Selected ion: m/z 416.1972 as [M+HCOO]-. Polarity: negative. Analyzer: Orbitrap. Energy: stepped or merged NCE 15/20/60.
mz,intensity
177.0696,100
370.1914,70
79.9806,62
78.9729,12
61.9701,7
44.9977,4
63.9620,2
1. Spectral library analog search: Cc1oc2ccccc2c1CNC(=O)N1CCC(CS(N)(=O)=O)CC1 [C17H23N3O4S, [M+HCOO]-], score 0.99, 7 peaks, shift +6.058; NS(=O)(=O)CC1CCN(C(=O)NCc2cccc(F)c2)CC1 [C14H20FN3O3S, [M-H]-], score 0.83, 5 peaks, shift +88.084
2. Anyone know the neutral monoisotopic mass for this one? 371.1991
3. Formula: C16H29N5O3S
4. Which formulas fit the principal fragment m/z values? 370.1914 C16H28N5O3S-, 177.0696 C6H13N2O2S-, 79.9806 H2NO2S-
5. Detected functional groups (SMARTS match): sulfonamide, urea, piperidine, pyrazole
6. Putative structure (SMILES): CCc1nn(C)c(CC)c1CNC(=O)N1CCC(CS(N)(=O)=O)CC1
